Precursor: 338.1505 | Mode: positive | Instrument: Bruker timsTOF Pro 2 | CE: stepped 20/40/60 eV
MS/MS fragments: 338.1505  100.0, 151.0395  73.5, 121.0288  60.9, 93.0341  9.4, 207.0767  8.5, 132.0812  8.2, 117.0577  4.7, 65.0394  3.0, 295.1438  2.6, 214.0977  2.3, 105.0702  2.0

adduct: [M+H]+
formula: C19H19N3O3
smiles: Cc1ccc(-n2cc(NC(=O)c3occ4c3CCOC4)cn2)c(C)c1
